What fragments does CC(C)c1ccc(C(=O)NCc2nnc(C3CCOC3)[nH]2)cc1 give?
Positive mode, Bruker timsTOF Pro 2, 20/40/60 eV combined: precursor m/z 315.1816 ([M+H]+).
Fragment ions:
high (over 30%): 147.0812 | mid (5 to 30%): 315.1822, 91.0548, 119.0862 | low (up to 5%): 117.0705, 104.0626, 152.0824, 297.1717, 132.0576, 103.0549
